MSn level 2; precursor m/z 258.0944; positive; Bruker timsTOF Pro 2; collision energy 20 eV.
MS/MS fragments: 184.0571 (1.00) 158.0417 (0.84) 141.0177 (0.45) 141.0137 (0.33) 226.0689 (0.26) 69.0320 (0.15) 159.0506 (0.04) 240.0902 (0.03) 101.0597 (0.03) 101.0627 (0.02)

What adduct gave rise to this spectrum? [M+H]+. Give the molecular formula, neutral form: C12H13F2NO3. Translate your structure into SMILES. c1(F)cccc(F)c1C(=O)NC(C)CC(=O)OC.
